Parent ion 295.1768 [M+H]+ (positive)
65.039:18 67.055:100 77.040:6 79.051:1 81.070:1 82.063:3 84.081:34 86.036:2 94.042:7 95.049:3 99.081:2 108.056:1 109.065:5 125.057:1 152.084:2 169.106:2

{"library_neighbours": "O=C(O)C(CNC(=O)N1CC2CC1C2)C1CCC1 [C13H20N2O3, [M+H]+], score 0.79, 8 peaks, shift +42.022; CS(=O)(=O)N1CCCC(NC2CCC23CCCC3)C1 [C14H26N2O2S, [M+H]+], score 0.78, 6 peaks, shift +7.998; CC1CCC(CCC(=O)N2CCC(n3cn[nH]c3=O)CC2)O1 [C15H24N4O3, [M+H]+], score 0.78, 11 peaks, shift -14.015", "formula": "C14H22N4O3", "precursor_ion": "C14H23N4O3+", "smiles": "COC1CCC(C(=O)N2CCC(n3cn[nH]c3=O)CC2)C1", "instrument": "Bruker timsTOF Pro 2", "collision_energy": "60 eV", "ccs": "166.8"}
